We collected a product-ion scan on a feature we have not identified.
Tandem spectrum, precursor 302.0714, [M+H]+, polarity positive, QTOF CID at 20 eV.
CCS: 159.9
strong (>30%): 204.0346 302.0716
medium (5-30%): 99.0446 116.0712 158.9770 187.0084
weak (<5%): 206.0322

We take [M+H]+, so the intact neutral weighs 302.0714 - 1.0073 = 301.0641 Da.
50 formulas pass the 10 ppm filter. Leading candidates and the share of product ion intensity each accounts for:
C8H14F2N3O5P +0.7 ppm, 99%
C14H17Cl2NO2 +1.6 ppm, 99%
C13H17ClNO3P +2.2 ppm, 99%
C9H16FNO7S +3.2 ppm, 99%
Equal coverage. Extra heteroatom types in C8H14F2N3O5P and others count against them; C14H17Cl2NO2 stands (+1.6 ppm, RDBE 6).
Main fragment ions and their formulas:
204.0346 C9H12Cl2N+, loss of C5H6O2
187.0084 C9H9Cl2+, loss of C5H9NO2
158.9770 C7H5Cl2+, loss of C7H13NO2
116.0712 C5H10NO2+, loss of C9H8Cl2
99.0446 C5H7O2+, loss of C9H11Cl2N
In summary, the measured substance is c1cc(Cl)c(CC(C)NC(=O)C2CCOC2)c(Cl)c1, of composition C14H17Cl2NO2.
